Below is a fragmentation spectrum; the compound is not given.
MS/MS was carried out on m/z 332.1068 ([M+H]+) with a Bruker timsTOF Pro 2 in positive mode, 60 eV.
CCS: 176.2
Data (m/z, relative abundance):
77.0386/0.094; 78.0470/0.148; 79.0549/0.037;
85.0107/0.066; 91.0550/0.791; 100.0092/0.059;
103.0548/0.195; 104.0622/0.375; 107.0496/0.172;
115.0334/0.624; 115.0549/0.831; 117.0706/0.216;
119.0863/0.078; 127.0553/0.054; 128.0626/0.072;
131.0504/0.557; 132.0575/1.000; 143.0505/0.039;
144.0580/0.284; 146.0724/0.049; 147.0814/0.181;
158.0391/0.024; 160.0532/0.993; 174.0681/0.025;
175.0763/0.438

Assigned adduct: [M+H]+. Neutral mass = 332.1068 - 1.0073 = 331.0995 Da.
The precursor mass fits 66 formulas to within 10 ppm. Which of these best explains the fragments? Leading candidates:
C16H17N3O3S +1.4 ppm, 100%
C13H18FN3O4S -2.1 ppm, 100%
C11H12F3N7O2 -2.8 ppm, 100%
C11H18ClN7OS +4.0 ppm, 100%
C12H16F2N5O2P -4.4 ppm, 100%
Fragments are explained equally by C16H17N3O3S and C11H12F3N7O2; identified formula C16H17N3O3S (+1.4 ppm, RDBE 10).
Which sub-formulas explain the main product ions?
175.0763 C11H11O2+, loss of C5H7N3OS
144.0580 C5H10N3S+, loss of C11H8O3
131.0504 C9H7O+, loss of C7H11N3O2S
117.0706 C9H9+, loss of C7H9N3O3S
115.0549 C9H7+, loss of C7H11N3O3S
115.0334 C4H7N2S+, loss of C12H11NO3
104.0622 C8H8+, loss of C8H10N3O3S
103.0548 C8H7+, loss of C8H11N3O3S
91.0550 C7H7+, loss of C9H11N3O3S
Structural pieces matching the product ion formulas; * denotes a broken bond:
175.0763 *C(C)c1cc2cccc(OC)c2o1
115.0334 *c1snnc1CC
With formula C16H17N3O3S, the structure that explains the spectrum is CCc1nnsc1C(=O)NC(C)c1cc2cccc(OC)c2o1.
